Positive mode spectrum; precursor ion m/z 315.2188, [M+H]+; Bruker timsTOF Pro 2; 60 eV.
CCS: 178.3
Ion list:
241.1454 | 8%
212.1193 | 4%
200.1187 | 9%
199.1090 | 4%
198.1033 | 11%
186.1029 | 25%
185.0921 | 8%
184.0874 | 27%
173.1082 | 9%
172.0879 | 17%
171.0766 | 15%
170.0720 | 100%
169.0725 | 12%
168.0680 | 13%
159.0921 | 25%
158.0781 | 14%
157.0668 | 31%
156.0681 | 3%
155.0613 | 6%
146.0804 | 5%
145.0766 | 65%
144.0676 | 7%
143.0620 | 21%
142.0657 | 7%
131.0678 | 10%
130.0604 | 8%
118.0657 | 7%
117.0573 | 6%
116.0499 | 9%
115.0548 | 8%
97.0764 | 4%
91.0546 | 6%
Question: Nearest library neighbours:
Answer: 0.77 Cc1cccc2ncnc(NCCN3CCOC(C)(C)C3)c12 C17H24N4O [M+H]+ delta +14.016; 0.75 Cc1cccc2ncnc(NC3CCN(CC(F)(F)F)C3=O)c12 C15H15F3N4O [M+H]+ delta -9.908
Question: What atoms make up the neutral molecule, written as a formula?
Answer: C18H26N4O
Question: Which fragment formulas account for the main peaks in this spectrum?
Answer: 184.0874 C11H10N3+, 170.0720 C10H8N3+, 145.0766 C9H9N2+
Question: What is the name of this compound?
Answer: 2-methyl-1-[2-methyl-4-(5-methylquinazolin-4-yl)piperazin-1-yl]propan-2-ol
Question: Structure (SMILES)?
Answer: Cc1cccc2ncnc(N3CCN(CC(C)(C)O)C(C)C3)c12
